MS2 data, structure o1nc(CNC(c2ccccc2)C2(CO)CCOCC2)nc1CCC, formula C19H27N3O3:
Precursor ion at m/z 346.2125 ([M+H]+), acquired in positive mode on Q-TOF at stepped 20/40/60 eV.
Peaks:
BEGIN PEAKS
91.0545 | 100 C7H7+,
128.0624 | 24 C10H8+,
129.0701 | 65 C10H9+,
142.0978 | 43 C6H12N3O+,
143.0870 | 32 C11H11+,
157.1016 | 41 C12H13+,
175.1120 | 35 C12H15O+,
187.1122 | 24 C13H15O+
END PEAKS
